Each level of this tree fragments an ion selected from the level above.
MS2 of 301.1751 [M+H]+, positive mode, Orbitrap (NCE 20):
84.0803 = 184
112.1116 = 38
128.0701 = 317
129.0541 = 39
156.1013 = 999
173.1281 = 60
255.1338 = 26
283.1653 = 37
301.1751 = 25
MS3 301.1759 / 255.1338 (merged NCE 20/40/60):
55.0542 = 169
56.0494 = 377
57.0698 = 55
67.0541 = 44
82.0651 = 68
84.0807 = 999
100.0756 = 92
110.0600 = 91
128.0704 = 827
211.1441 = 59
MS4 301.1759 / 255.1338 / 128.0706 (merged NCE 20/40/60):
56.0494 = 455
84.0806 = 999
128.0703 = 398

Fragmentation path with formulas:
C14H25N2O5+, minus C2H6O gives C12H19N2O4+, minus C6H9NO2 gives C6H10NO2+
Question: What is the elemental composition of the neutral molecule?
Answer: C14H24N2O5
Question: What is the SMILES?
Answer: CCOC(=O)N1CCC(NC(=O)CC(C)CC(=O)O)CC1
